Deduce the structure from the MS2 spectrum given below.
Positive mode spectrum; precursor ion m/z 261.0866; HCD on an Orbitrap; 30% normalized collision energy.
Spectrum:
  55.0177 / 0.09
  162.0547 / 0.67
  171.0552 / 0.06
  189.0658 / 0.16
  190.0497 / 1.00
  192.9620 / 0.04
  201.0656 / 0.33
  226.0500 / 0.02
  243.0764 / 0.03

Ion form [M+H]+; neutral M computed as 261.0866 - 1.0073 = 260.0793.
At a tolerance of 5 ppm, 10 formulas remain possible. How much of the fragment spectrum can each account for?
C11H14F2N2OS -0.6 ppm, 47%
C13H12N2O4 -1.5 ppm, 98%
C7H13N6O3P +2.5 ppm, 69%
Top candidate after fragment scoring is C13H12N2O4 at -1.5 ppm with RDBE 9.
Can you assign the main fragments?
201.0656 C11H9N2O2+, loss of acetic acid (C2H4O2)
189.0658 C10H9N2O2+, loss of C3H4O2
171.0552 C10H7N2O+, loss of C3H6O3
55.0177 C3H3O+, loss of C10H10N2O3
Here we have 3-[(1-oxo-1,2-dihydroisoquinolin-3-yl)formamido]propanoic acid, C13H12N2O4, whose SMILES is O=C(O)CCNC(=O)c1cc2ccccc2c(=O)[nH]1.
